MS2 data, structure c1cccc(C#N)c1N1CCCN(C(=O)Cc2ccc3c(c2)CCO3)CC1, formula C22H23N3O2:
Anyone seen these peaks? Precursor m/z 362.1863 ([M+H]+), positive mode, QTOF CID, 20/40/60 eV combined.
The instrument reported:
77.039 3
79.054 4
103.055 3
105.070 8
131.061 4
133.065 100
145.076 7
159.092 6
174.103 4
202.134 56
362.187 42
CCS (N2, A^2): 187.3
